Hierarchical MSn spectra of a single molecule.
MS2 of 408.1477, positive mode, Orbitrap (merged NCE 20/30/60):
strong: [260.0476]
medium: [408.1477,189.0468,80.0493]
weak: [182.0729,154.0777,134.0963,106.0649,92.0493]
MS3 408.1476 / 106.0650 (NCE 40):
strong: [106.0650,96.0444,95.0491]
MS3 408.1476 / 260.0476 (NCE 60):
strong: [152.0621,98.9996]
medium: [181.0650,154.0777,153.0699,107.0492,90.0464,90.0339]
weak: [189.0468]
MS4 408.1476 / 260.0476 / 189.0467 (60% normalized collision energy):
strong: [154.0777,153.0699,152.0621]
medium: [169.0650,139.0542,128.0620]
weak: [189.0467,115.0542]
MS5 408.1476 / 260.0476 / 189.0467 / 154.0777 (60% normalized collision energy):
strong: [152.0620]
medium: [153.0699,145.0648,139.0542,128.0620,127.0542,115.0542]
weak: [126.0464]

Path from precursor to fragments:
C23H23ClN3O2+, minus C16H15ClN2O2 gives C7H8N+
C23H23ClN3O2+, minus C9H12N2 gives C14H11ClNO2+, minus C2HNO2 gives C12H10Cl+, minus Cl gives C12H10+
- Which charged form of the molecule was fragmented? [M+H]+
- Formula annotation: C23H22ClN3O2
- Structure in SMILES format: NC(=O)c1ccc(Oc2ccc(CN3CCCC3c3cccnc3)cc2)c(Cl)c1
